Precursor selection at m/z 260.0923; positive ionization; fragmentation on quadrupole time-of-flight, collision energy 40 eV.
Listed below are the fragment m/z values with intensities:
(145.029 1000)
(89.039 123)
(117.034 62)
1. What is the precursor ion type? [M+H]+
2. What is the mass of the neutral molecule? 259.0845
3. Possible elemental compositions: C6H15ClFN5O3 (+1.1 ppm), C14H13NO4 (+2.2 ppm), C12H18FNS2 (-5.6 ppm); 22 CHNOPSFCl formulas within 10 ppm
4. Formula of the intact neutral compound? C14H13NO4
5. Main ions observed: 145.029 C9H5O2+, 117.034 C8H5O+, 89.039 C7H5+
6. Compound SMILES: O=C(O)C1CCCN1C(=O)c1coc2ccccc12
